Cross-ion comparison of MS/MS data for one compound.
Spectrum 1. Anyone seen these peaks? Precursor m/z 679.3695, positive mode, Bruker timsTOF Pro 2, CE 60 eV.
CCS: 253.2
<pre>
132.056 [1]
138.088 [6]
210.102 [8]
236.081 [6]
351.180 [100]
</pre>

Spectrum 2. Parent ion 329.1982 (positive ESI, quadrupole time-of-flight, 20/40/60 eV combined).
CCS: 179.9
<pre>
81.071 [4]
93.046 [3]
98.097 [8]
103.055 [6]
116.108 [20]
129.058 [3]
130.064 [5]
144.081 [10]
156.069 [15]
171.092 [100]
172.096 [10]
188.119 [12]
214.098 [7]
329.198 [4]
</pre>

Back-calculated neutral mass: 328.1901 from 679.3695 as [2M+Na]+; 328.1909 from 329.1982 as [M+H]+.
Question: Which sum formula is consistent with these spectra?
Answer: C18H24N4O2
Question: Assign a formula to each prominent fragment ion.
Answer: from the [M+H]+ precursor, 188.119 C11H14N3+, 171.092 C11H11N2+, 156.069 C10H8N2+, 116.108 C6H14NO+, 98.097 C6H12N+
Question: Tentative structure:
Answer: CC(NC(=O)NC1CCCCC1O)c1ccccc1-n1cccn1
